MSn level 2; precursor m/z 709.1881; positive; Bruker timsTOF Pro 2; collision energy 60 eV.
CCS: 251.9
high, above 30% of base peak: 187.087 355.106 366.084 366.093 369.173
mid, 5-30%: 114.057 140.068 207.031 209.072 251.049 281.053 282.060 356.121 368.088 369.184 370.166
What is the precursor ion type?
[2M+Na]+
Q: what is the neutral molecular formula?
C17H17N3O3S
What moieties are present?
amide; aniline nitrogen; sulfonamide; benzene ring; indole
Connectivity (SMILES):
O=C(NCCS(=O)(=O)Nc1ccccc1)c1cccc2cc[nH]c12
Name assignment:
N-[2-(phenylsulfamoyl)ethyl]-1H-indole-7-carboxamide
